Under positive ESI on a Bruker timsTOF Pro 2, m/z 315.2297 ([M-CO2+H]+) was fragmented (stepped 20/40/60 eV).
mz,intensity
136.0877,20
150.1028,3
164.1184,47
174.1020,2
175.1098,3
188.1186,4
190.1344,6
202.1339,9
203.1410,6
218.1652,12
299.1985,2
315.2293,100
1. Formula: C18H26N6O2
2. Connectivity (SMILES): CCn1cnnc1C1CCCN(c2cc(C(C)(C)C)nc(C(=O)O)n2)C1
